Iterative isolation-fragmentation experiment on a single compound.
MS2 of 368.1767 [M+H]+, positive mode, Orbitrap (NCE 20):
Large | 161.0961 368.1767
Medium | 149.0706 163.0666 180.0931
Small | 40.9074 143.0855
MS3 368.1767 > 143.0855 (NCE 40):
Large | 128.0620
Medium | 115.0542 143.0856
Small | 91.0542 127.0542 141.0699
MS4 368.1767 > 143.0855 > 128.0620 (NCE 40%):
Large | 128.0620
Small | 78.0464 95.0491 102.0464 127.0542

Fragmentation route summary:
C21H23FN3O2+ -(C10H12FN3O2)-> C11H11+ -(CH3)-> C10H8+
{"formula": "C21H22FN3O2", "name": "N-[(5-fluoro-1-methyl-1H-1,3-benzodiazol-2-yl)methyl]-4-phenyloxane-4-carboxamide", "smiles": "c1cc(F)cc2nc(CNC(=O)C3(c4ccccc4)CCOCC3)n(C)c12"}
